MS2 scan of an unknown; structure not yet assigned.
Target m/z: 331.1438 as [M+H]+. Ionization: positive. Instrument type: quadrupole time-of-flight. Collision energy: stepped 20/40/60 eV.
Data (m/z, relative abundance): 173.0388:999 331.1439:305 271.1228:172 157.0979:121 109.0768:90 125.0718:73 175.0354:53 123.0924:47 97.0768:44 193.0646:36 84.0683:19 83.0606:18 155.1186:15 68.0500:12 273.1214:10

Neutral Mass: 330.1362
Precursor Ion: C13H23N4O4S+
Fragments: 271.1228 C11H19N4O2S+, 173.0388 C6H9N2O2S+, 157.0979 C7H13N2O2+
Formula: C13H22N4O4S
Rdbe: 5
Groups: amide; methoxy; sulfonamide; piperazine; pyrazole
Smiles: COCC(=O)N1CCN(S(=O)(=O)c2c(C)nn(C)c2C)CC1
